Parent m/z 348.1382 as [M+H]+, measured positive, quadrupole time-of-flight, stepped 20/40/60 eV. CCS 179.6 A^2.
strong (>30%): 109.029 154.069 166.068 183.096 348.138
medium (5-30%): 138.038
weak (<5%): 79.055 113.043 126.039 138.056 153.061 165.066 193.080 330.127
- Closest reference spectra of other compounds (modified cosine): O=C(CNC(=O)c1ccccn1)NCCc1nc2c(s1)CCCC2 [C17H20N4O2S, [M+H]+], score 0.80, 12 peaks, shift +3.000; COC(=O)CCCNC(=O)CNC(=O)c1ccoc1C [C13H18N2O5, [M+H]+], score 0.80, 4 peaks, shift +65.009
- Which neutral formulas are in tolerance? C17H21N3O3S (+1.6 ppm), C15H26NO4PS (-3.1 ppm), C9H25N5O5S2 (+3.5 ppm); 72 CHNOPSFCl formulas within 10 ppm
- Molecular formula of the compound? C17H21N3O3S
- Precursor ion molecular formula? C17H22N3O3S+
- Fragment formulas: 183.096 C9H15N2S+, 166.068 C9H12NS+, 109.029 C6H5O2+
- What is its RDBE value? 9
- Proposed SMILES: Cc1occc1C(=O)NCC(=O)NCCc1nc2c(s1)CCCC2
